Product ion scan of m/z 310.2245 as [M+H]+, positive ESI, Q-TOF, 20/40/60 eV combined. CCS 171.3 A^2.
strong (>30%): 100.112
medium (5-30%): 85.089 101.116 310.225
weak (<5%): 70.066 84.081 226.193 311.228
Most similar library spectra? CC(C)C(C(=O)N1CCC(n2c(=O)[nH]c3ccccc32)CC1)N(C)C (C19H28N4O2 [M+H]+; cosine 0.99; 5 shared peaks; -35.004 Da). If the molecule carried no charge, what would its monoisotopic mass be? 309.2165. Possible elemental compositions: C15H27N5O2 (+2.4 ppm), C14H31NO6 (+6.7 ppm), C12H31N5O2S (-8.5 ppm); 8 CHNOPSFCl formulas within 10 ppm. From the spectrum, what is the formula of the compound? C15H27N5O2. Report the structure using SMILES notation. Cc1noc(C2CN(C(=O)C(C(C)C)N(C)C)CCN2C)n1. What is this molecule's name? (2S)-2-(dimethylamino)-3-methyl-1-[4-methyl-3-(3-methyl-1,2,4-oxadiazol-5-yl)piperazin-1-yl]butan-1-one.
